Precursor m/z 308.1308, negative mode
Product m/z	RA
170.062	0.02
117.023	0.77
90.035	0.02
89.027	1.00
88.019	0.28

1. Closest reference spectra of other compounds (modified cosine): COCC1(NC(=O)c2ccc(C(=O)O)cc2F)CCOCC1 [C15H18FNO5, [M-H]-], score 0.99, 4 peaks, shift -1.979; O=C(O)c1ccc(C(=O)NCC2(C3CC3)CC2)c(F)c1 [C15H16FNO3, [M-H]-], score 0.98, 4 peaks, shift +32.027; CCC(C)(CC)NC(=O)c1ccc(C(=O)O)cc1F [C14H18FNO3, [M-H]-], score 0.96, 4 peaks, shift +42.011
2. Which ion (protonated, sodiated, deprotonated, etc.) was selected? [M-H]-
3. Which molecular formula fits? C16H20FNO4
4. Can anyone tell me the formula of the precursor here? C16H19FNO4-
5. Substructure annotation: carboxylic acid, amide, methoxy, benzene ring, aryl fluoride
6. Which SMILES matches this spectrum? COCC1(NC(=O)c2ccc(C(=O)O)cc2F)CCCCC1
7. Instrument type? Bruker timsTOF Pro 2
8. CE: 60 eV
9. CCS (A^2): 182.7
